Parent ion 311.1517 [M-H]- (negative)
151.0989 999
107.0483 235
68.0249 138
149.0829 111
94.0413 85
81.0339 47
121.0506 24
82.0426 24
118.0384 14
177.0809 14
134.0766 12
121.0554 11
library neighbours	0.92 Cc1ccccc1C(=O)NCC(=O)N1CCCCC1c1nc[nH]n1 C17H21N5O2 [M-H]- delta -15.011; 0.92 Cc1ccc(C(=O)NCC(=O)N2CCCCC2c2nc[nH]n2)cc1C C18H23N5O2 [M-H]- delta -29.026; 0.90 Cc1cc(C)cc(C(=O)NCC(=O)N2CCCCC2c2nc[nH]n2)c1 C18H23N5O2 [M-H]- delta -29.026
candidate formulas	C17H20N4O2 (+1.1 ppm), C11H26Cl2N6 (-2.0 ppm), C9H24N6O4S (+3.2 ppm), C16H25ClN2O2 (-4.7 ppm), C12H20F4N4O (+5.3 ppm); 31 CHNOPSFCl formulas within 10 ppm
formula	C17H20N4O2
smiles	O=C(C1OCCc2ccccc21)N1CCCCC1c1nc[nH]n1
name	1-(3,4-dihydro-1H-2-benzopyran-1-carbonyl)-2-(1H-1,2,4-triazol-3-yl)piperidine
instrument	Bruker timsTOF Pro 2
collision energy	60 eV
ccs	175.8
